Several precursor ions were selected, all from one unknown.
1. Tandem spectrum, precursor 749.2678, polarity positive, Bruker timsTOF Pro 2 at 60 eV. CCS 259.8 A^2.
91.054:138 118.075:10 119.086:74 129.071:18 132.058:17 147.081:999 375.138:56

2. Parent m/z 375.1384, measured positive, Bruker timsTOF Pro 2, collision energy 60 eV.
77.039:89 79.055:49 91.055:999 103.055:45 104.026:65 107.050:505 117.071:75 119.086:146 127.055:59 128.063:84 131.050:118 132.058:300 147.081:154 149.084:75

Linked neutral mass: 374.1303 from 749.2678 as [2M+H]+, 374.1311 from 375.1384 as [M+H]+
Formula: C19H22N2O4S
Fragments: from the [M+H]+ precursor, 147.081 C10H11O+; 132.058 C9H8O+; 119.086 C9H11+; 107.050 C7H7O+; 91.055 C7H7+
Smiles: CN(C)C(=O)c1ccc(S(=O)(=O)NCC2CCOc3ccccc32)cc1
